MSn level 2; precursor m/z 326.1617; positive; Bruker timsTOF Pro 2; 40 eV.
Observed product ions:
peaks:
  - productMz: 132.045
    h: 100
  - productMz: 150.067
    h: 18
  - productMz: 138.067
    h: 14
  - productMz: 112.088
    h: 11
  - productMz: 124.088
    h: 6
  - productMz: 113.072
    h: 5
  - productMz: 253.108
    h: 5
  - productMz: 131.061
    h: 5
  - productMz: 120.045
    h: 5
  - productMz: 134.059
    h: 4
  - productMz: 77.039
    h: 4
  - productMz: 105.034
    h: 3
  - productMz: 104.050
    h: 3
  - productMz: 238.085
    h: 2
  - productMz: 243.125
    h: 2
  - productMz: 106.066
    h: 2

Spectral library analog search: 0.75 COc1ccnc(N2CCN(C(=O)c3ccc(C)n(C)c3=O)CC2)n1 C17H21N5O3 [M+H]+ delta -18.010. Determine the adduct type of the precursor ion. [M+H]+. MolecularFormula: C17H19N5O2. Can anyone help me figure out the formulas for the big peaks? 150.067 C7H8N3O+, 138.067 C6H8N3O+, 132.045 C8H6NO+. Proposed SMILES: N(CC#C)C(=O)c1ccccc1NCC(=O)Nc1cc(C)nn1C. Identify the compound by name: 2-({[(1,3-dimethyl-1H-pyrazol-5-yl)carbamoyl]methyl}amino)-N-(prop-2-yn-1-yl)benzamide.
